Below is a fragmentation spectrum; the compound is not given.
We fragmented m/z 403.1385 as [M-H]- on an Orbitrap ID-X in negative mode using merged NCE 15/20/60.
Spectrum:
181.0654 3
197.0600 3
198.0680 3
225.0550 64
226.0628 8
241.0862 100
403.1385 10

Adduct [M-H]- -> M = 403.1385 + 1.0073 = 404.1458 Da
We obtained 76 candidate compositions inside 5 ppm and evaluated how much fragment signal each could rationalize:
C22H25FO4S 0.0 ppm, 100%
C13H27F2N4O4PS -0.2 ppm, 99%
C18H30ClN2O2PS +0.9 ppm, 97%
C13H19F3N10S -2.3 ppm, 97%
C21H24O8 -3.3 ppm, 100%
Tie-break: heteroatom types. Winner C21H24O8 (-3.3 ppm, RDBE 10); runner-up C22H25FO4S needs more element kinds.
Taking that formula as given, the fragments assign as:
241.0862 C15H13O3-, loss of an anhydrohexose (C6H10O5)
226.0628 C14H10O3-, loss of C7H13O5
225.0550 C14H9O3-, loss of C7H14O5
For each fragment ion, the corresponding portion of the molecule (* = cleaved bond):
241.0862 *Oc1ccc(C=Cc2cc(O)cc(OC)c2)cc1
226.0628 *Oc1ccc(C=Cc2cc(O)cc(O*)c2)cc1
225.0550 *Oc1ccc(C=Cc2cc(O)cc(O*)c2)cc1
Where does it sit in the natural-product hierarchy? Shikimates and Phenylpropanoids > Stilbenoids > Monomeric stilbenes
Identification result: Pinostilbenoside (C21H24O8) with SMILES COc1cc(O)cc(C=Cc2ccc(OC3OC(CO)C(O)C(O)C3O)cc2)c1.
